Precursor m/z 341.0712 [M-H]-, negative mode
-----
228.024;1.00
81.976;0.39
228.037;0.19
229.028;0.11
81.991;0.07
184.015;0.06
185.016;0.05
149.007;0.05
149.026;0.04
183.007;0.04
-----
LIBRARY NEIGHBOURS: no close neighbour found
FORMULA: C16H14N4O3S
SMILES: O=C(O)C1COCCN1c1ncnc2c(-c3ccccc3)nsc12
INSTRUMENT: Bruker timsTOF Pro 2
COLLISION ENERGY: 60 eV
CCS: 253.1
